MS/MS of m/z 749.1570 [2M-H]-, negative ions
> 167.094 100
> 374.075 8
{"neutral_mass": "375.0824", "formula": "C16H17N5O2S2", "fragments": "167.094 C7H11N4O-", "smiles": "O=C(Cc1csc(-c2cccs2)n1)N1CCC(c2nc(=O)[nH][nH]2)CC1", "instrument": "Bruker timsTOF Pro 2", "collision_energy": "60 eV", "ccs": "255.9"}
